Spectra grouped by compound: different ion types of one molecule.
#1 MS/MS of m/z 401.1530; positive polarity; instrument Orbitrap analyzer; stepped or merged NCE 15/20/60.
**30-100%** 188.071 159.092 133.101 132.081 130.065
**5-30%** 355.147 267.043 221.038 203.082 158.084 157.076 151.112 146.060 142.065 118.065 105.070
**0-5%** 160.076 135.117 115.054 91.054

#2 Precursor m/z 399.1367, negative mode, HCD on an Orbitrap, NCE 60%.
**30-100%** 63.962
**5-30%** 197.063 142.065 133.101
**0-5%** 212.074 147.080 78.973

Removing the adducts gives 400.1457 from 401.1530 as [M+H]+, 400.1440 from 399.1367 as [M-H]-.
1. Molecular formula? C21H24N2O4S
2. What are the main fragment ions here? from the [M+H]+ precursor, 188.071 C11H10NO2+; 159.092 C10H11N2+; 133.101 C10H13+; 132.081 C9H10N+; 130.065 C9H8N+
3. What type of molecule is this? Benzenoids > Benzene and substituted derivatives > Benzenesulfonamides
4. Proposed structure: Cc1cc(C)c(C)c(S(=O)(=O)NC(Cc2c[nH]c3ccccc23)C(=O)O)c1C
5. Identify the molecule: N-[(2,3,5,6-tetramethylphenyl)sulfonyl]tryptophan
